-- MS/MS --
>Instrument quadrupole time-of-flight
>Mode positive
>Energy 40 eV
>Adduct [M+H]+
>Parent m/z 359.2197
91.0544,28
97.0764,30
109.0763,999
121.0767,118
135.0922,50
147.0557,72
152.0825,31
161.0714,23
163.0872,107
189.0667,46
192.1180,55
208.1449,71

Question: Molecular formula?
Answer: C18H26N6O2
Question: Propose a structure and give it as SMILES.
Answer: CCN1C(=O)CCC(C(=O)NCc2cn(C)nc2C)C1c1ccnn1C
